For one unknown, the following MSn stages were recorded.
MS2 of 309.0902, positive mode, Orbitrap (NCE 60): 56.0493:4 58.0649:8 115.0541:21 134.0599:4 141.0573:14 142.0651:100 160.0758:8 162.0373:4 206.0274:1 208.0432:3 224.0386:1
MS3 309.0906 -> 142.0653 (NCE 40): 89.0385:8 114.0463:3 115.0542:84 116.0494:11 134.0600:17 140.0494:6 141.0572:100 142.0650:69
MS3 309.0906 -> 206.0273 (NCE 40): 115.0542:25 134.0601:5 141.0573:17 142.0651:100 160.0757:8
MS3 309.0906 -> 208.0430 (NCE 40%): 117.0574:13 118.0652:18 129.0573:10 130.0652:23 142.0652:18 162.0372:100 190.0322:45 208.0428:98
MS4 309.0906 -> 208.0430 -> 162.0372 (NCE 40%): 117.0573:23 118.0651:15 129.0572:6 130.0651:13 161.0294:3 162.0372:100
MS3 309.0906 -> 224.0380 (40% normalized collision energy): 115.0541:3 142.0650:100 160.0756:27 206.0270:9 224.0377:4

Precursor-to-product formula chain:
C14H17N2O4S+ -(C4H9NO4S)-> C10H8N+
C14H17N2O4S+ -(C4H9NO2)-> C10H8NO2S+
C14H17N2O4S+ -(C4H7NO2)-> C10H10NO2S+ -(CH2O2)-> C9H8NS+
ADDUCT	[M+H]+
FORMULA	C14H16N2O4S
SMILES	Cc1cc(S(=O)(=O)N(C)C(C)C(=O)O)c2ncccc2c1
